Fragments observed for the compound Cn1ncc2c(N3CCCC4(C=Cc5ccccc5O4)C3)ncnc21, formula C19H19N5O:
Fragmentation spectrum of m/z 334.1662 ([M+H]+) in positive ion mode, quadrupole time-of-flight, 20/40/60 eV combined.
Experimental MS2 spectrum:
strong (>30%): 334.167
medium (5-30%): 199.086 162.078 157.066 133.052 129.070 128.063
weak (<5%): 306.135 251.093 227.116 185.093 174.080 150.078 144.057 127.055 107.050 91.055
